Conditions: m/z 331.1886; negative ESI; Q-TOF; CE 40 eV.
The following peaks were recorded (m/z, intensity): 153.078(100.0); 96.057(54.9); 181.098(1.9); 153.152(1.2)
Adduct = [M-H]-
Neutral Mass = 332.1961
Formula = C16H24N6O2
Rdbe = 8
Smiles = Cc1cc(NC(=O)CNC(=O)NC2CCCCC2)n(CCC#N)n1
